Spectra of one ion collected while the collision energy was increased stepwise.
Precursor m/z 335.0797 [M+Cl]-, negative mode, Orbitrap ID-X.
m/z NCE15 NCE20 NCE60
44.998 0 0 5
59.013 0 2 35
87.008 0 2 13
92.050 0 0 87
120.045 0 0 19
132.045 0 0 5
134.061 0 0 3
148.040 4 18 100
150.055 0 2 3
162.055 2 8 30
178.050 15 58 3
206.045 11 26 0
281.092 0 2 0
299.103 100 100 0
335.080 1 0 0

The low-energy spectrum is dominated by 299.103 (C16H15N2O4-), the high-energy spectrum by 148.040 (C8H6NO2-).
Question: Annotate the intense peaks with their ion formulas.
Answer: 299.103 C16H15N2O4-, 162.055 C9H8NO2-, 148.040 C8H6NO2-, 120.045 C7H6NO-, 92.050 C6H6N-, 87.008 C3H3O3-, 59.013 C2H3O2-
Question: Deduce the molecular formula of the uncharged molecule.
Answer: C16H16N2O4
Question: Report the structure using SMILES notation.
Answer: O=C(Nc1ccccc1)C(O)C(O)C(=O)Nc1ccccc1
